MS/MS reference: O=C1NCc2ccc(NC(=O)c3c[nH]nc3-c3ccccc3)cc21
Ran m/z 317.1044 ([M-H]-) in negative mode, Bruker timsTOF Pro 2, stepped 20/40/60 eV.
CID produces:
| m/z | rel_int % |
| --- | --- |
| 115.055 | 6 |
| 143.062 | 100 |
| 147.057 | 24 |
| 173.035 | 4 |
| 317.105 | 89 |
